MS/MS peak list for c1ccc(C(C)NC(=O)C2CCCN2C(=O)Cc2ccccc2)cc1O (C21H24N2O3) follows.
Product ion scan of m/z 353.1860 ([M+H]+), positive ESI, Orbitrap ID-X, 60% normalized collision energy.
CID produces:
strong (>30%): 70.0648 [C4H8N+]
medium (5-30%): 91.0539 [C7H7+] 93.0695 [C7H9+] 103.0538 [C8H7+] 121.0644 [C8H9O+]
weak (<5%): 95.0488 [C6H7O+]
